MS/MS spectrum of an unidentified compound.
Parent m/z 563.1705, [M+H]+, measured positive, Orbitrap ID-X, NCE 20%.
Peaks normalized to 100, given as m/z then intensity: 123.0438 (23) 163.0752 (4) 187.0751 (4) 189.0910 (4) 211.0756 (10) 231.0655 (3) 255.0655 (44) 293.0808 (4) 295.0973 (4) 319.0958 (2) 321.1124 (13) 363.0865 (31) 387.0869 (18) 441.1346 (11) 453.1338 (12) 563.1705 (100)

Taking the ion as [M+H]+, the neutral mass is 563.1705 - 1.0073 = 562.1632 Da.
Against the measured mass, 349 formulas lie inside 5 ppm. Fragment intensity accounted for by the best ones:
C25H28F2N6O3S2 0.0 ppm, 100%
C27H26N6O6S -0.4 ppm, 100%
C34H26O8 +0.8 ppm, 100%
Coverage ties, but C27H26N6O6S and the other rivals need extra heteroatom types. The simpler C34H26O8 is right (+0.8 ppm; RDBE 22).
Fragment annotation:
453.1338 C28H21O6+, loss of C6H6O2
441.1346 C27H21O6+, loss of C7H6O2
387.0869 C23H15O6+, loss of C11H12O2
363.0865 C21H15O6+, loss of C13H12O2
321.1124 C20H17O4+, loss of C14H10O4
255.0655 C15H11O4+, loss of C19H16O4
123.0438 C7H7O2+, loss of C27H20O6
Compound: Albanol A. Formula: C34H26O8. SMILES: CC1=CC2c3c(O)cc(-c4cc5ccc(O)cc5o4)cc3OC3(c4ccc(O)cc4O)Oc4cc(O)ccc4C(C1)C23.
Compound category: 2-arylbenzofuran flavonoids
